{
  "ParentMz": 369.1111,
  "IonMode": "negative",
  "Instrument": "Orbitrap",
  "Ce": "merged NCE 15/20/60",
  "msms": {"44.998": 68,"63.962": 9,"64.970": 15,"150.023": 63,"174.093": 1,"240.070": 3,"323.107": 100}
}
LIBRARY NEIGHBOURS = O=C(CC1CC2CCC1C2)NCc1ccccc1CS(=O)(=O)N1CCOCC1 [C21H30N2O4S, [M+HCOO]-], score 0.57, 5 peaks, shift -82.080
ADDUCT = [M+HCOO]-
NEUTRAL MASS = 324.1144
CANDIDATE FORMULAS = C21H15F3 (+1.0 ppm), C13H22FO6P (-2.8 ppm), C13H19F3N2O2S (+3.0 ppm), C15H20N2O4S (-4.6 ppm); 32 CHNOPSFCl formulas within 5 ppm
FORMULA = C15H20N2O4S
PRECURSOR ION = C16H21N2O6S-
FRAGMENTS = 323.107 C15H19N2O4S-, 150.023 C4H8NO3S-, 64.970 HO2S-, 63.962 O2S-
SMILES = Cc1ccc(S(=O)(=O)N2CCOCC2)cc1C(=O)NC1CC1
